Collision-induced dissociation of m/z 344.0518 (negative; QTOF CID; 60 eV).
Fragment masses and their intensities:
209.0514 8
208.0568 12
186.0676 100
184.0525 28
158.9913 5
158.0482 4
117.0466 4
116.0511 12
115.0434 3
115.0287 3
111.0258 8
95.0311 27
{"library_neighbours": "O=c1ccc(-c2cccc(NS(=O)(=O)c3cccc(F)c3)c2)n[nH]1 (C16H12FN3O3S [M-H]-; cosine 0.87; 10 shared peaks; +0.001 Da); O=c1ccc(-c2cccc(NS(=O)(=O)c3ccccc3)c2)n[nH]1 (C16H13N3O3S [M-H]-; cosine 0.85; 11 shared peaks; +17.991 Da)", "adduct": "[M-H]-", "neutral_mass": "345.0583", "formula": "C16H12FN3O3S", "fragments": "186.0676 C10H8N3O-; 95.0311 C6H4F-", "smiles": "O=c1ccc(-c2cccc(NS(=O)(=O)c3ccc(F)cc3)c2)n[nH]1"}
